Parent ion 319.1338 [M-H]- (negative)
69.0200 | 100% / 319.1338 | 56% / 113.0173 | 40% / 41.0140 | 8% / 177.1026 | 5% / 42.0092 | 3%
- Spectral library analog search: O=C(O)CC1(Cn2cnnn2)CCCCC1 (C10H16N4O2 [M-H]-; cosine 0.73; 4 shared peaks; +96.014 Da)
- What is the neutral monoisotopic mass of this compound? 320.1419
- Deduce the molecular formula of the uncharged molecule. C14H20N6OS
- Interpreted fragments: 113.0173 C4H5N2S-, 69.0200 CHN4-
- What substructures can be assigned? amide, thiazole
- Which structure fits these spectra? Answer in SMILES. Cc1cnc(NC(=O)CC2(Cn3cnnn3)CCCCC2)s1
- Instrument: Orbitrap ID-X
- Collision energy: stepped or merged NCE 20/30/60
